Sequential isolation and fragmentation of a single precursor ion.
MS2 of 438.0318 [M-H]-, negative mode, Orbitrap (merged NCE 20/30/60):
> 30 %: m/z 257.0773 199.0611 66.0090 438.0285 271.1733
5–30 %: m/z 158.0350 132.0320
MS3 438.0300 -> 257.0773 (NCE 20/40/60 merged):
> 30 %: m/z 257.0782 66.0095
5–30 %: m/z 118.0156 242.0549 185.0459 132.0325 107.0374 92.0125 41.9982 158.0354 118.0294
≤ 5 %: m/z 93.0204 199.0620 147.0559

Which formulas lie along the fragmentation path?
C18H13BrN7O2- -(C7H4BrN)-> C11H9N6O2-
formula	C18H14BrN7O2
smiles	COc1ccccc1Nc1nc2nonc2nc1NN=Cc1ccc(Br)cc1
